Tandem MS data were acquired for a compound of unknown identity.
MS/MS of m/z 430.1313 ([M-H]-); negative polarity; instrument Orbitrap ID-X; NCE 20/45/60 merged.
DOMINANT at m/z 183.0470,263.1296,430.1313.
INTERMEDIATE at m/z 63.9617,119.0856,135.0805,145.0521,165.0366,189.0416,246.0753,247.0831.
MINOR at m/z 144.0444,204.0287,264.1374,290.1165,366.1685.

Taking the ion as [M-H]-, the neutral mass is 430.1313 + 1.0073 = 431.1386 Da.
How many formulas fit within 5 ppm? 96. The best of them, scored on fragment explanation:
C13H24F3N7O2S2 +0.2 ppm, 80%
C15H22FN7O5S -0.3 ppm, 98%
C16H26N5O5PS -1.5 ppm, 98%
C20H24F3NO4S +1.8 ppm, 96%
C22H25NO6S -3.9 ppm, 100%
Parsimony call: C22H25NO6S (-3.9 ppm, RDBE 11) beats C15H22FN7O5S, which covers the fragments equally but needs more heteroatom kinds.
Interpretation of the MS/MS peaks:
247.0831 C13H13NO4-, loss of C9H11O2S
246.0753 C13H12NO4-, loss of C9H12O2S
183.0470 C9H11O2S-, loss of C13H13NO4
165.0366 C9H9OS-, loss of C13H15NO5
144.0444 C9H6NO-, loss of C13H18O5S
119.0856 C9H11-, loss of C13H13NO6S
63.9617 O2S-, loss of C22H24NO4
Candidate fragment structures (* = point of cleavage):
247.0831 *Nc1ccc2oc(C)c(C(=O)OCCOC)c2c1
246.0753 *Nc1ccc2oc(C)c(C(=O)OCCOC)c2c1
183.0470 *S(=O)(=O)c1c(C)cc(C)cc1C
144.0444 *Nc1ccc2oc(C)c(*)c2c1
With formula C22H25NO6S, the structure that explains the spectrum is Cc1cc(C)c(S(=O)(=O)Nc2ccc3oc(C)c(C(=O)OCCOC)c3c2)c(C)c1.
